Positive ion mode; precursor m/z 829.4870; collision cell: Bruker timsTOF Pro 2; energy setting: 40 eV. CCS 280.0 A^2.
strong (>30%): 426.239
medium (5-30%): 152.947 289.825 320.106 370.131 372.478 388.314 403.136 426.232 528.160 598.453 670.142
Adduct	[2M+Na]+
Neutral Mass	403.2471
Formula	C22H33N3O4
